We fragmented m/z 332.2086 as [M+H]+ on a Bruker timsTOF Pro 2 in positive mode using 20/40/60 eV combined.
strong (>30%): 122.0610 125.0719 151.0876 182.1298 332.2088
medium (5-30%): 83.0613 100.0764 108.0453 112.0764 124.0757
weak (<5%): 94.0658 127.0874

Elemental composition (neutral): C17H25N5O2
Candidate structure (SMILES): COc1ccc(CNCC2OCCN(C)C2c2cncn2C)cn1
Which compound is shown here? [(6-methoxypyridin-3-yl)methyl]({[(2S,3S)-4-methyl-3-(1-methyl-1H-imidazol-5-yl)morpholin-2-yl]methyl})amine
